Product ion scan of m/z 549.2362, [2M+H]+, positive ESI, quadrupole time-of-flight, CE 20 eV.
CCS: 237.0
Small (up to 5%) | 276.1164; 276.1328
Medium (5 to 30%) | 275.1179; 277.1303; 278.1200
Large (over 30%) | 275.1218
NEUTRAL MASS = 274.1140
FORMULA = C15H18N2OS
PRECURSOR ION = C30H37N4O2S2+
